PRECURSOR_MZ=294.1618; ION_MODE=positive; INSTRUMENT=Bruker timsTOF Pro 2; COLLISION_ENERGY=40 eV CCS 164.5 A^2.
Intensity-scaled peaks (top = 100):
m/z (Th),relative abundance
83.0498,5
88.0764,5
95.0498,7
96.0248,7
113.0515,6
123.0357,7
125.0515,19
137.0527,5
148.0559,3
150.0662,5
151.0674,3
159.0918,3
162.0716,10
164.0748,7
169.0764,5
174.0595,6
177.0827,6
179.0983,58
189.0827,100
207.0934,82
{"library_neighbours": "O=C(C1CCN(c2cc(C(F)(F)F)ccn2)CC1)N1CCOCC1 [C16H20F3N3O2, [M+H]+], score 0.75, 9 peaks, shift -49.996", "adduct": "[M+H]+", "formula": "C15H20FN3O2", "precursor_ion": "C15H21FN3O2+", "fragments": "207.0934 C11H12FN2O+, 189.0827 C11H10FN2+, 179.0983 C10H12FN2+", "smiles": "CC1CN(c2ncccc2F)CC1C(=O)N1CCOCC1"}
